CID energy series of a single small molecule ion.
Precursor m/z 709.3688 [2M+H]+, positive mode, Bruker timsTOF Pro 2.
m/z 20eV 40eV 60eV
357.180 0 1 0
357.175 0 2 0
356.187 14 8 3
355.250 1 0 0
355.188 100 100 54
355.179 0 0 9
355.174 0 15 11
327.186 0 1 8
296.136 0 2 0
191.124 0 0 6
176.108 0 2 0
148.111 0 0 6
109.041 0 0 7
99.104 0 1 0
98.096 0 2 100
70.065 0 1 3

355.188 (C18H23N6O2+) dominates at low energy and 98.096 (C6H12N+) at high energy.
Candidate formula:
C18H22N6O2
Assigned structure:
CN1CCC(n2nnc3c2CC(c2nc(-c4ccco4)no2)CC3)CC1
